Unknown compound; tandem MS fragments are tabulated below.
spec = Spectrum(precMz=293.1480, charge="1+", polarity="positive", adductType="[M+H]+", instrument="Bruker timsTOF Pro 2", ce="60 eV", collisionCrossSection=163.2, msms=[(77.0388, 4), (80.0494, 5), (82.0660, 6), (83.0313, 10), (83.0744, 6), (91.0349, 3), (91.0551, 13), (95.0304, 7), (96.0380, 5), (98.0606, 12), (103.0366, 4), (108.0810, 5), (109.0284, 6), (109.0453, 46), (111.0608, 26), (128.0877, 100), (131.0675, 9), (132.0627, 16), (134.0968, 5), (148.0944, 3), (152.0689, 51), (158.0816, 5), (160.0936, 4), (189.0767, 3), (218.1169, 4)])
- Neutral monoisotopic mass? 292.1399
- Give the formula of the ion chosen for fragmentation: C13H20F3N2O2+
- Label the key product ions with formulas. 152.0689 C6H9F3N+, 128.0877 C7H11FN+, 111.0608 C7H8F+
- Calculated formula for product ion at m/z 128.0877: C7H11FN+
- what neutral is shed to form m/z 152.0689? C7H11NO2
- Suggest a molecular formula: C13H19F3N2O2
- Sum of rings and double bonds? 4
- Which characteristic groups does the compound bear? amide; lactam; pyrrolidine; trifluoromethyl
- Structure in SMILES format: CC1(C)C(C(F)(F)F)CCN1C(=O)C1CCC(=O)NC1
